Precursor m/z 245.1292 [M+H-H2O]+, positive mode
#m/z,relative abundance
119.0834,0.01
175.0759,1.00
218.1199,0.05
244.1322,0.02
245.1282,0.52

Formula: C14H18N2O3
Smiles: CC(NC(=O)c1cc2c(cc1O)CCCC2)C(N)=O
Instrument: Bruker timsTOF Pro 2
Collision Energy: 20 eV
Ccs: 154.2
